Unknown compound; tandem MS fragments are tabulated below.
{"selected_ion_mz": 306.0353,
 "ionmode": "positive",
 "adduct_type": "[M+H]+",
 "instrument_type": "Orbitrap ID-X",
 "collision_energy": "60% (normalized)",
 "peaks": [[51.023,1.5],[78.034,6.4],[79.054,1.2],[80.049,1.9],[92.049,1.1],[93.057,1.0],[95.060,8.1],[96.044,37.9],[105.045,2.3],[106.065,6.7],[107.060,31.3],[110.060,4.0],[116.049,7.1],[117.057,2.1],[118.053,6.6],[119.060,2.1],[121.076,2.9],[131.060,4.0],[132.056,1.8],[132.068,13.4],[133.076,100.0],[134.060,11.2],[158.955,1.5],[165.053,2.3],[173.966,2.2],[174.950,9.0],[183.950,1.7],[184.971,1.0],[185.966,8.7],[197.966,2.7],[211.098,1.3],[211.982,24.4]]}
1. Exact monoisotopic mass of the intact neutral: 305.0276
2. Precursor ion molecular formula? C12H13BrN5+
3. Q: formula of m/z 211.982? C7H7BrN3+
4. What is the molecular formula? C12H12BrN5
5. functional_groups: pyridine; pyrimidine; aryl bromide
6. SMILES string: Brc1cnc(NC2CN(c3ccccn3)C2)nc1
